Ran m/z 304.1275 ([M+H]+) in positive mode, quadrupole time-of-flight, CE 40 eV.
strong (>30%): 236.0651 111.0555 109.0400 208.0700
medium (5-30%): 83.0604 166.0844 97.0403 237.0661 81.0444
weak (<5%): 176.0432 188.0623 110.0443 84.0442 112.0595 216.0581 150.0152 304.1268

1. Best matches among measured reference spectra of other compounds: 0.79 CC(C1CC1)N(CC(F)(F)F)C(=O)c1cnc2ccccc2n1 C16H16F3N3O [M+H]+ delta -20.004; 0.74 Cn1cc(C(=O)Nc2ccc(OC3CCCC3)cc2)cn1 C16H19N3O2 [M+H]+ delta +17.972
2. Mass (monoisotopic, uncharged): 303.1195
3. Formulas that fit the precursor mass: C13H16F3N3O2 (+2.5 ppm), C10H18ClN7O2 (-2.7 ppm), C15H23ClFNS (-7.1 ppm); 32 CHNOPSFCl formulas within 10 ppm
4. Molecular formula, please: C13H16F3N3O2
5. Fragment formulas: 236.0651 C8H9F3N3O2+, 208.0700 C7H9F3N3O+, 111.0555 C5H7N2O+, 109.0400 C5H5N2O+, 83.0604 C4H7N2+
6. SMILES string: C(F)(F)(F)CN(C(=O)c1cncc(OC)n1)C1CCCC1
